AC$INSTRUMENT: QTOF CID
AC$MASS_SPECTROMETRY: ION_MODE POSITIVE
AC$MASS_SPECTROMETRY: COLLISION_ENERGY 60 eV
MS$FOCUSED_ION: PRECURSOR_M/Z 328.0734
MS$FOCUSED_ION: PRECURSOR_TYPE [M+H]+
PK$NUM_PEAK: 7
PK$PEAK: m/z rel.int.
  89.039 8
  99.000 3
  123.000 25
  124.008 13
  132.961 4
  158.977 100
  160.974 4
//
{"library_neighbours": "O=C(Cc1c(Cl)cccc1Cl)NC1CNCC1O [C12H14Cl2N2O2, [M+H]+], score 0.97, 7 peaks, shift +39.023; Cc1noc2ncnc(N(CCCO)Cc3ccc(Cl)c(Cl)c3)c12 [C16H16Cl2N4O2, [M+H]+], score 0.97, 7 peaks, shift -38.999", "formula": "C13H15Cl2N5O", "groups": "benzene ring; aryl chloride", "smiles": "c1(Cl)ccc(Cn2nnnc2N2CCCOCC2)c(Cl)c1"}
